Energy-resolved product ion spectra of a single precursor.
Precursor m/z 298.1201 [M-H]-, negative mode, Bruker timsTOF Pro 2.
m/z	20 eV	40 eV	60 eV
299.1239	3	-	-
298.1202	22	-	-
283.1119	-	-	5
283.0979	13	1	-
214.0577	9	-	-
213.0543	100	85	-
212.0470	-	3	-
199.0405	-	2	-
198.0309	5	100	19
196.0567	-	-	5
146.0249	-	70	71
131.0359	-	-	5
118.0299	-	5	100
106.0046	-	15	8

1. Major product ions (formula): 283.0979 C15H13N3O3-; 198.0309 C10H4N3O2-; 146.0249 C8H4NO2-; 106.0046 C4N3O-
2. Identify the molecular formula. C16H17N3O3
3. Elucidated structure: COc1ccc(-c2nc(C#N)c(NCC3CCCO3)o2)cc1
